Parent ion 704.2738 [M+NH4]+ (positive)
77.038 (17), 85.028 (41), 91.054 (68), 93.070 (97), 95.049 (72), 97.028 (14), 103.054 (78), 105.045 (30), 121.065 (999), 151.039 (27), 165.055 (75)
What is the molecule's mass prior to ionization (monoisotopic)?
686.2422
Based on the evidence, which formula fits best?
C31H42O17
Which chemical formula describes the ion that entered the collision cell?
C31H46NO17+
What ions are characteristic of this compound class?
91.054 = benzyl/tropylium
Class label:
Lipids and lipid-like molecules > Prenol lipids > Terpene glycosides
Canonical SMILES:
OC1C(COC2OC(CO)C(O)C(O)C2O)OC(OC2OC=C(C(=O)OC)C(CC(=O)OCCc3ccc(O)cc3)C2=CC)C(O)C1O
Library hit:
Excelside b
Genus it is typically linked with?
Fraxinus
MS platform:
Orbitrap ID-X
Energy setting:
NCE 60%
